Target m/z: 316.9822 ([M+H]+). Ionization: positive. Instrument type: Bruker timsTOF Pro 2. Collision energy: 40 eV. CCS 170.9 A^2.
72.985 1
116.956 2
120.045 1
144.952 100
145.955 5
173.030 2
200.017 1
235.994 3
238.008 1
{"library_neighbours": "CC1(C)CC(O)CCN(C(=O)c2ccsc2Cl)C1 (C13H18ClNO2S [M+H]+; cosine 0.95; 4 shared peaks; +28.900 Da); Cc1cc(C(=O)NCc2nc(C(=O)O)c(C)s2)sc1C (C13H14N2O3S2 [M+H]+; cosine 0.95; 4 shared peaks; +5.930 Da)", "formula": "C11H9ClN2O3S2", "precursor_ion": "C11H10ClN2O3S2+", "smiles": "NS(=O)(=O)c1ccc(NC(=O)c2sccc2Cl)cc1"}
